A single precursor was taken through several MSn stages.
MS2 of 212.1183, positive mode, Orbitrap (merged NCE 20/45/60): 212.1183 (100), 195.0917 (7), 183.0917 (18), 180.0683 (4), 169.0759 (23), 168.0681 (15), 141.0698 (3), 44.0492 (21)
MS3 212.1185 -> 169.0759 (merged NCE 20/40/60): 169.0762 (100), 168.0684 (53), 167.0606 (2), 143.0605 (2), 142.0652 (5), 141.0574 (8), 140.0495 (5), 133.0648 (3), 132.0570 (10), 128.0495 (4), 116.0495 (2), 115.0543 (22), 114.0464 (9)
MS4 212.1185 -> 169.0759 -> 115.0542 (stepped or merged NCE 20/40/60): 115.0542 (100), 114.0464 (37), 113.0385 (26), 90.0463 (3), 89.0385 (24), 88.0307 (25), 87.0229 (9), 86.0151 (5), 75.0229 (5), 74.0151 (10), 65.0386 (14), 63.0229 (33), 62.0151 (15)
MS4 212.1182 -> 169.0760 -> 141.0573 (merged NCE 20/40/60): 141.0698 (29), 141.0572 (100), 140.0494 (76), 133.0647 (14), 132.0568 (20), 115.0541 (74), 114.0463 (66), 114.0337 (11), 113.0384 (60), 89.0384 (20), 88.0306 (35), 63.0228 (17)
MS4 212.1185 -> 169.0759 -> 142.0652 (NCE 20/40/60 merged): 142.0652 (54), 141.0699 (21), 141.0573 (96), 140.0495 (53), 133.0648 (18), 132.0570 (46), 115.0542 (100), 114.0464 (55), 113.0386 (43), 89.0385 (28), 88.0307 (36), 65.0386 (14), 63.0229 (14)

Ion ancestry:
C13H14N3+ -(C2H5N)-> C11H9N2+ -(C2H2N2)-> C9H7+
C13H14N3+ -(C2H5N)-> C11H9N2+ -(CH2N)-> C10H7N+
C13H14N3+ -(C2H5N)-> C11H9N2+ -(CHN)-> C10H8N+
Q: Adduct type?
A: [M+H]+
Q: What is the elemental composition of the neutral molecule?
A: C13H13N3
Q: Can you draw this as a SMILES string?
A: c1cnc2cc3c(cc2n1)C1CNCC3C1
Q: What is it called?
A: Varenicline
